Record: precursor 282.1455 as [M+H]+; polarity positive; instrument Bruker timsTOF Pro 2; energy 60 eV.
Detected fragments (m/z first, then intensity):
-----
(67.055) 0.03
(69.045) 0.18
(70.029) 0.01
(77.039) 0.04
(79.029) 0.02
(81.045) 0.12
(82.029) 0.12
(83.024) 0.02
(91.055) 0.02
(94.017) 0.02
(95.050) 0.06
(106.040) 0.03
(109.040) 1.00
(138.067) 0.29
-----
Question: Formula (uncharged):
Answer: C13H19N3O4
Question: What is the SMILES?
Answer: C1(C(CNc2nccc(OC)n2)C(=O)O)CCOCC1
